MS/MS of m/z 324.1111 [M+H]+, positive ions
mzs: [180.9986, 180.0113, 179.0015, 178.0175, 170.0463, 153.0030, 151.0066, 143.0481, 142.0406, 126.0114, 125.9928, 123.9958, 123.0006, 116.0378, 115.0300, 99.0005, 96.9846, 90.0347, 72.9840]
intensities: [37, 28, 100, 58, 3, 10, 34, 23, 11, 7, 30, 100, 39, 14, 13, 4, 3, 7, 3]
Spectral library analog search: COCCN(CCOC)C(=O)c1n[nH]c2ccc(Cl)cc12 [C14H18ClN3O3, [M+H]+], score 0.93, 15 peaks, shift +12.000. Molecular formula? C15H18ClN3O3. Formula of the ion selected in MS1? C15H19ClN3O3+. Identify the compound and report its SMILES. CC(COC1CCOC1)NC(=O)c1n[nH]c2ccc(Cl)cc12. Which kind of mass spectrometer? Bruker timsTOF Pro 2. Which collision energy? 60 eV. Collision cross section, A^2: 173.6.
